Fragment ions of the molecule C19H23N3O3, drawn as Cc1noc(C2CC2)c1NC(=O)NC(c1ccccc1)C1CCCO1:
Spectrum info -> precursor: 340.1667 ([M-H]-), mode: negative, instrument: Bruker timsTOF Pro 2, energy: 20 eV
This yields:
LOW (0-5%): [132.0451 [C8H6NO-] / 137.0725 [C7H9N2O-] / 163.0520 [C8H7N2O2-] / 164.0599 [C8H8N2O2-] / 165.0659 [C8H9N2O2-] / 185.0714 [C11H9N2O-] / 199.0870 [C12H11N2O-]]
MID (5-30%): [96.0455 [C5H6NO-] / 98.0606 [C5H8NO-] / 129.0717 [C10H9-] / 146.0974 [C10H12N-] / 299.1400 [C17H19N2O3-] / 340.1662 [C19H22N3O3-]]
HIGH (30-100%): [176.1084 [C11H14NO-] / 202.0872 [C12H12NO2-]]
